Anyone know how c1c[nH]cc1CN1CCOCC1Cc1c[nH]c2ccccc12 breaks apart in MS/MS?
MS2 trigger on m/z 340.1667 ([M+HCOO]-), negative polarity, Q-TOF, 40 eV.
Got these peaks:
mz,intensity,formula
215.1196,100,C13H15N2O-
142.0652,14,C10H8N-
Ion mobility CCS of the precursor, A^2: 179.6
